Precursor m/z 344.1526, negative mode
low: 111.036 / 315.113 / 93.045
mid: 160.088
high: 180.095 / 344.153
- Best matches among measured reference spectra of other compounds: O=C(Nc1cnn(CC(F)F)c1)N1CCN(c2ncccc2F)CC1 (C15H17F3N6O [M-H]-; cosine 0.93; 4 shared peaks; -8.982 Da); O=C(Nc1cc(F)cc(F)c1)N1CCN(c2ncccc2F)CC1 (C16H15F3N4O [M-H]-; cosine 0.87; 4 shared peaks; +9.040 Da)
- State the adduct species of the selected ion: [M-H]-
- Formulas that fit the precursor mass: C17H20FN5O2 (-0.7 ppm), C16H27NO5S (-3.2 ppm), C9H21F2N7O5 (+7.7 ppm); 46 CHNOPSFCl formulas within 10 ppm
- MolecularFormula: C17H20FN5O2
- Functional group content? urea, pyridine, piperazine, aryl fluoride
- Annotation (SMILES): CCOc1ccc(NC(=O)N2CCN(c3ncccc3F)CC2)cn1
- Which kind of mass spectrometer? Bruker timsTOF Pro 2
- CE: 20 eV
- CCS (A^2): 191.3
